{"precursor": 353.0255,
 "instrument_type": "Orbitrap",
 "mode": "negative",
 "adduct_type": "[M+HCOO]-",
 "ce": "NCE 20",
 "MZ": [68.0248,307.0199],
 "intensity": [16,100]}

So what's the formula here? C12H13BrN4O. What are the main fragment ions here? 307.0199 C12H12BrN4O-, 68.0248 C2H2N3-. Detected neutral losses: CH2O2 (formic acid from the adduct) to 307.0199. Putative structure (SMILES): CC(Cn1cncn1)C(=O)Nc1ccc(Br)cc1.
